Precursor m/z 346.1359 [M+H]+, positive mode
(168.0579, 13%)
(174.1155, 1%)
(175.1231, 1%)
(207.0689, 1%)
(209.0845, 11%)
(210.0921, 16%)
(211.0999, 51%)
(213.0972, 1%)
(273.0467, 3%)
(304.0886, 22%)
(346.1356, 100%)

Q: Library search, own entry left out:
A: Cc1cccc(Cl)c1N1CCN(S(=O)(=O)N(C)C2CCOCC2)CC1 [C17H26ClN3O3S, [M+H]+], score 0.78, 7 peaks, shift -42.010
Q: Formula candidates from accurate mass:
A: C15H21ClF5N (+1.0 ppm), C15H24ClN3O2S (+2.5 ppm), C10H25Cl2N7S (+4.9 ppm), C14H23ClF3NO3 (-9.4 ppm); 66 CHNOPSFCl formulas within 10 ppm
Q: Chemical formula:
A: C15H24ClN3O2S
Q: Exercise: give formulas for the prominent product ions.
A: 304.0886 C12H19ClN3O2S+, 211.0999 C11H16ClN2+, 209.0845 C11H14ClN2+, 168.0579 C9H11ClN+
Q: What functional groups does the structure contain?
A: aniline nitrogen, sulfonamide, benzene ring, piperazine, aryl chloride
Q: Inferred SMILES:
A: Cc1cccc(Cl)c1N1CCN(S(=O)(=O)N(C)C(C)C)CC1
Q: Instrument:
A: Bruker timsTOF Pro 2
Q: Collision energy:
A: 20 eV
Q: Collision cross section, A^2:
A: 175.2
